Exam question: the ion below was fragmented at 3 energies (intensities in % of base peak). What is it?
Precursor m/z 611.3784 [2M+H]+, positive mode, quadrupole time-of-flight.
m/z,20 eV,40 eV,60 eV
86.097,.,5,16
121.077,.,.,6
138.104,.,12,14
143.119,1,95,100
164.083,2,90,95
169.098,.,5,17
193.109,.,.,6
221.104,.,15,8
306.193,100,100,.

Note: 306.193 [C15H24N5O2+] is the top peak at low CE, replaced by 143.119 [C7H15N2O+] once the energy is high.
Q: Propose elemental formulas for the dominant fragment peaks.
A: 306.193 C15H24N5O2+; 221.104 C10H13N4O2+; 169.098 C8H13N2O2+; 164.083 C8H10N3O+; 143.119 C7H15N2O+; 138.104 C7H12N3+; 86.097 C5H12N+
Q: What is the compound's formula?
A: C15H23N5O2
Q: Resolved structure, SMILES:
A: O=C(NCC(=O)N1CCCCC1)NC1CCc2[nH]cnc2C1
